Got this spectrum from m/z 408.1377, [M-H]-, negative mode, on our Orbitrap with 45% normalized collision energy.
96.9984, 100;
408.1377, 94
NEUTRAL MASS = 409.1460
FORMULA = C22H23N3O3S
PRECURSOR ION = C22H22N3O3S-
SMILES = COc1cccc(C(=O)Nc2c3c(nn2-c2cc(C)cc(C)c2)CSC3)c1OC
